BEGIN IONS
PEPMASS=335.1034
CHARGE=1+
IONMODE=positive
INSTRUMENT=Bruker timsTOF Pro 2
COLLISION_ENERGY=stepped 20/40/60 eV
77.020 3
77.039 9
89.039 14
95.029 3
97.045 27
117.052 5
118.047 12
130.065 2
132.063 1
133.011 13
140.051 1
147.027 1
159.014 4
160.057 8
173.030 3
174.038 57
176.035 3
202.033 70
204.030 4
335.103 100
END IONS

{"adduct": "[M+H]+", "formula": "C17H16F2N2OS", "groups": "amide, benzene ring, thiazole", "smiles": "Cc1nc(-c2ccc(C(=O)N3CCC(=C(F)F)CC3)cc2)cs1", "name": "4-(difluoromethylidene)-1-[4-(2-methyl-1,3-thiazol-4-yl)benzoyl]piperidine"}
